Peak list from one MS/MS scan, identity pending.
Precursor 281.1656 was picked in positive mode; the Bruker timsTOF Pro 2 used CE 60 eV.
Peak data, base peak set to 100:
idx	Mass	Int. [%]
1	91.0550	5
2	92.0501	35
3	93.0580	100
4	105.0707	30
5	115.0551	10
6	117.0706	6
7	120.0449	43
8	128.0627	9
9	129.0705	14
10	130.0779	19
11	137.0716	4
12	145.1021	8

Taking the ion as [M+H]+, the neutral mass is 281.1656 - 1.0073 = 280.1583 Da.
Candidates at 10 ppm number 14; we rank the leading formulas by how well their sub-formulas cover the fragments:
C15H21FN2O2 -1.4 ppm, 100%
C18H20N2O +2.7 ppm, 100%
C15H24N2OS -9.3 ppm, 100%
C11H17FN8 +8.2 ppm, 83%
Equal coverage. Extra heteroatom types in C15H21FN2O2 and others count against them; C18H20N2O stands (+2.7 ppm, RDBE 10).
Top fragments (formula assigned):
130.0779 C10H10+, loss of C8H11N2O
120.0449 C7H6NO+, loss of C11H15N
105.0707 C8H9+, loss of C10H12N2O
93.0580 C6H7N+, loss of C12H14NO
92.0501 C6H6N+, loss of C12H15NO
Observed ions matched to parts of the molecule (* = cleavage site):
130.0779 *c1ccc2c(c1)C(*)CCC2
120.0449 *C(=O)Cc1cccnc1
105.0707 *Cc1ccc(C)cc1*
93.0580 *Cc1cccnc1
With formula C18H20N2O, the structure that explains the spectrum is Cc1ccc2c(c1)C(NC(=O)Cc1cccnc1)CCC2.
Stereochemical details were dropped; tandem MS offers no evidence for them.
